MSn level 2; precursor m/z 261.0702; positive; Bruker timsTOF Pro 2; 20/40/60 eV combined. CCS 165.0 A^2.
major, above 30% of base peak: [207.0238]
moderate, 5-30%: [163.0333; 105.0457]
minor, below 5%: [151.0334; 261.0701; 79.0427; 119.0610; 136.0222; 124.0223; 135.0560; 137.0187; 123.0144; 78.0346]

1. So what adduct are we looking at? [M+H]+
2. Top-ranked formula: C13H12N2O2S
3. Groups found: ester; pyridine; thiazole
4. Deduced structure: C=CC(C)OC(=O)c1cnc(-c2ccncc2)s1
